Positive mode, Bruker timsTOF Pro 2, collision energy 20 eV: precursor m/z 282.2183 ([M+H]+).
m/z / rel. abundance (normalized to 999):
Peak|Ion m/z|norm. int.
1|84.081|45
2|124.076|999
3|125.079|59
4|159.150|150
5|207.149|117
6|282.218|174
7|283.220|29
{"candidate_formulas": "C8H27N9S (0.0 ppm), C15H27N3O2 (+2.5 ppm), C10H28ClN7 (+5.5 ppm), C8H24FN9O (+8.0 ppm); 5 CHNOPSFCl formulas within 10 ppm", "formula": "C15H27N3O2", "diagnostic_ions": "84.081 = tetrahydropyridinium (piperidine type)", "smiles": "CCc1nc(C)c(CN2CCC(N(C)CCO)CC2)o1"}
